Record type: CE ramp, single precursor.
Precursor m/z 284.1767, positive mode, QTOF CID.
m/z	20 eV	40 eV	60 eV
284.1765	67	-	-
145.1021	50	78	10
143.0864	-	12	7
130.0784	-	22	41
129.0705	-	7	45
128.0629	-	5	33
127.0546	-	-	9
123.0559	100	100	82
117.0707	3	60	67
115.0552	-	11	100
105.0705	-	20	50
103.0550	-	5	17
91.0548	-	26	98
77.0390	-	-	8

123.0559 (C6H7N2O+) is most intense at low collision energy but is overtaken by 115.0552 (C9H7+) at high collision energy.
adduct: [M+H]+
formula: C17H21N3O
smiles: Cc1nn(C)cc1C(=O)NCC1CCCc2ccccc21
